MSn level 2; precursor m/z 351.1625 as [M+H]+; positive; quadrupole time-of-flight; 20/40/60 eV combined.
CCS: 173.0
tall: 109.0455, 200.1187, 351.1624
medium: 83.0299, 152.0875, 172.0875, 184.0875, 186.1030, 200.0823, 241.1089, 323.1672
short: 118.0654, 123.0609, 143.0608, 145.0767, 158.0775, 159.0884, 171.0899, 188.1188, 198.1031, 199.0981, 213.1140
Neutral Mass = 350.1543
Candidate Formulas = C22H23ClN2 (+0.7 ppm), C20H19FN4O (+2.7 ppm), C23H18N4 (+5.9 ppm); 61 CHNOPSFCl formulas within 10 ppm
Formula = C20H19FN4O
Smiles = C1C(=O)N(Cc2cccc(F)c2)CCN1c1nc2c(cc1C#N)CCC2
